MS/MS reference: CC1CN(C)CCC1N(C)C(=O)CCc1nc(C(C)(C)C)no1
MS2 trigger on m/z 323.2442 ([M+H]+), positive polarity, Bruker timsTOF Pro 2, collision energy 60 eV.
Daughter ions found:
below 5%:
70.066 [C4H8N+] 79.054 [C6H7+] 80.049 [C5H6N+] 81.058 [C5H7N+] 81.070 [C6H9+] 94.066 [C6H8N+] 125.035 [C5H5N2O2+]
5-30%:
69.070 [C5H9+] 96.081 [C6H10N+] 97.089 [C6H11N+] 110.097 [C7H12N+]
above 30% of base peak:
82.066 [C5H8N+] 83.073 [C5H9N+] 84.081 [C5H10N+] 112.113 [C7H14N+]
